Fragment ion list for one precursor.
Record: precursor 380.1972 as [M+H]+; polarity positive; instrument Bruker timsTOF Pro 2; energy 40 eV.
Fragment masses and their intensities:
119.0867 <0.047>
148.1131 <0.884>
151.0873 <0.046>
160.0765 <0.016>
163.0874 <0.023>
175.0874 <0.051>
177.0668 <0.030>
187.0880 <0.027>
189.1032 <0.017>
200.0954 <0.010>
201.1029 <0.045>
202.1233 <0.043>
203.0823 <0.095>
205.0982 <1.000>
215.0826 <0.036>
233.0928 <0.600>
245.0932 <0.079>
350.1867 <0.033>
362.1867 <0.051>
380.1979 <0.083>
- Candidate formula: C22H25N3O3
- Compound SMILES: Cc1cc(C)c(N2CC(C(=O)Nc3cnc4c(c3)COCC4)CC2=O)c(C)c1
